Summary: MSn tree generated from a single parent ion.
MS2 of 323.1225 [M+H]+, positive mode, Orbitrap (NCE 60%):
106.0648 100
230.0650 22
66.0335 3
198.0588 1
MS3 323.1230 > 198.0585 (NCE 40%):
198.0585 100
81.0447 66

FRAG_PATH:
C14H14F3N6+ -(C7H8FN)-> C7H6F2N5+
Molecular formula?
C14H13F3N6
Canonical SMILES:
CN(CCc1ccncc1)c1ccc2nnc(C(F)(F)F)n2n1
